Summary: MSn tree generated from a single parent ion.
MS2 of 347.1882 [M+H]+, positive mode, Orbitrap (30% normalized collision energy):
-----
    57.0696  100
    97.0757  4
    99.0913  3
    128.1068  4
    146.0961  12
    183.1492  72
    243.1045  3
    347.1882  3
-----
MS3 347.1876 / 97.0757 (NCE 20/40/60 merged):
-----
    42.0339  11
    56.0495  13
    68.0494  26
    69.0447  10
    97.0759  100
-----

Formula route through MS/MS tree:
C18H24FN4O2+, minus C13H15FN2O2 gives C5H9N2+
- Formula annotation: C18H23FN4O2
- Deduced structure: CC(C)(C)C(=O)N1CCN(Cc2noc(-c3ccc(F)cc3)n2)CC1
